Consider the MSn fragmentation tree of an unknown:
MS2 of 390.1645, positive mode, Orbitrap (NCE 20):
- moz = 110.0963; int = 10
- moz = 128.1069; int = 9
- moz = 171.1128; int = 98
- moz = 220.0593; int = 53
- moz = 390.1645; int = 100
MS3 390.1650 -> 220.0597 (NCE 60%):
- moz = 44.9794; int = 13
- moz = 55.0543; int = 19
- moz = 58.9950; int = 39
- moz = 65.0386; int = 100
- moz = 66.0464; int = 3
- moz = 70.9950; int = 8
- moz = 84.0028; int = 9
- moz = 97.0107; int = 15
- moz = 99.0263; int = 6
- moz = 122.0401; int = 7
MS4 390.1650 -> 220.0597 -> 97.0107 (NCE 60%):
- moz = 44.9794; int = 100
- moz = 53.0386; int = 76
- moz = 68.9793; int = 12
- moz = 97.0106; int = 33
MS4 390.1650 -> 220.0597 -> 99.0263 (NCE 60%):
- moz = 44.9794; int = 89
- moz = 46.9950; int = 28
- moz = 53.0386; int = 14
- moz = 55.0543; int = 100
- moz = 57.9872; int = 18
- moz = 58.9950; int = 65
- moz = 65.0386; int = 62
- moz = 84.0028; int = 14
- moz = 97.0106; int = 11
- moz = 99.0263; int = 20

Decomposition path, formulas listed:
C20H25FN3O2S+ -(C8H14N2O2)-> C12H11FNS+
{"adduct": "[M+H]+", "formula": "C20H24FN3O2S", "smiles": "CC(C)(NC(=O)OC1CN2CCC1CC2)c1csc(-c2ccc(F)cc2)n1", "name": "Ibiglustat"}
